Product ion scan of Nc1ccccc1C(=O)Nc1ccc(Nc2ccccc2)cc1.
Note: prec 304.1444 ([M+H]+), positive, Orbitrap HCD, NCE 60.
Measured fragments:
over 30% at m/z 92.0491 [C6H6N+], 120.0440 [C7H6NO+].
5 to 30% at m/z 65.0383.
